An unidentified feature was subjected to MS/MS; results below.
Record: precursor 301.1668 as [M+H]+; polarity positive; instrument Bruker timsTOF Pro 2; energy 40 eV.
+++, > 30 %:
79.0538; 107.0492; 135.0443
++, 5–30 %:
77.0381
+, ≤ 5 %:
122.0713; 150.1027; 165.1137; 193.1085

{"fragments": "135.0443 C8H7O2+; 107.0492 C7H7O+; 79.0538 C6H7+; 77.0381 C6H5+", "formula": "C16H20N4O2", "rdbe": "9", "groups": "amide; piperidine; furan", "smiles": "Cc1nc(C2CCCCN2C(=O)c2ccoc2C2CC2)n[nH]1"}
